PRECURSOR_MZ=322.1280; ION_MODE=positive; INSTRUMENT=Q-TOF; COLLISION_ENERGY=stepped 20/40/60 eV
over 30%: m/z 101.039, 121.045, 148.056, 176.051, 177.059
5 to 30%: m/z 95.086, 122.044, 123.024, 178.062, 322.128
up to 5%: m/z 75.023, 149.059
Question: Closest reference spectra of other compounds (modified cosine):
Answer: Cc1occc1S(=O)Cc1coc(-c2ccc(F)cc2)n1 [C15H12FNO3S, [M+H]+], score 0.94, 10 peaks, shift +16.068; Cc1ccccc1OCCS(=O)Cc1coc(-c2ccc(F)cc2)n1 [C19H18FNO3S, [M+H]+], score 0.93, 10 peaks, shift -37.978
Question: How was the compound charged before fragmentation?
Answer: [M+H]+
Question: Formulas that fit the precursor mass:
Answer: C10H20FN7S2 (+0.5 ppm), C12H15F4N5O (-1.7 ppm), C17H20FNO2S (+2.6 ppm); 45 CHNOPSFCl formulas within 10 ppm
Question: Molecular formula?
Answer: C17H20FNO2S
Question: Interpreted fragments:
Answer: 177.059 C10H8FNO+; 176.051 C10H7FNO+; 148.056 C9H7FN+; 95.086 C7H11+; 75.023 C6H3+
Question: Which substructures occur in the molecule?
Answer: benzene ring; aryl fluoride
Question: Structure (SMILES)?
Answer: O=S(Cc1coc(-c2cccc(F)c2)n1)CC1CCCCC1
Question: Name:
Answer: 4-(cyclohexylmethanesulfinylmethyl)-2-(3-fluorophenyl)-1,3-oxazole
